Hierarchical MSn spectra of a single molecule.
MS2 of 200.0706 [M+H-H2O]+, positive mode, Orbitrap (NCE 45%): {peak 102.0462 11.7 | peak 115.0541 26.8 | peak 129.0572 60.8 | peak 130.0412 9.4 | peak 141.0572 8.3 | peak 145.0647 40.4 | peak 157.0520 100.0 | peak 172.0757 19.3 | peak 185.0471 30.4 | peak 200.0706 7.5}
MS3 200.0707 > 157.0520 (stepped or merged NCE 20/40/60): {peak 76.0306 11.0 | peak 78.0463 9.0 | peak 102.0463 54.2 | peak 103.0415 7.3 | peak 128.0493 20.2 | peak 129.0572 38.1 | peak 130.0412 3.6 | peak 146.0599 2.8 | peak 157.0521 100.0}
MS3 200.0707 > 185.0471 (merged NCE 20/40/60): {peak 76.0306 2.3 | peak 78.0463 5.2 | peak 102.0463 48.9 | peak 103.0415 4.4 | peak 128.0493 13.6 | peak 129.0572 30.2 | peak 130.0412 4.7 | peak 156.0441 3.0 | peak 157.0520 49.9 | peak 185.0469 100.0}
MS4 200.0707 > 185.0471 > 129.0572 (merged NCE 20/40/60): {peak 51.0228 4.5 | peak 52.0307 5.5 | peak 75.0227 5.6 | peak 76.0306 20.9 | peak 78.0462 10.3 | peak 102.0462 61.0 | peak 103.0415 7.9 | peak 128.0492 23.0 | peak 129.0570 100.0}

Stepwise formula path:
C12H10NO2+ -(C2H3O)-> C10H7NO+
C12H10NO2+ -(CH3)-> C11H7NO2+ -(C2O2)-> C9H7N+
FORMULA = C12H11NO3
SMILES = COc1cccc(-c2c[nH]cc2C(=O)O)c1
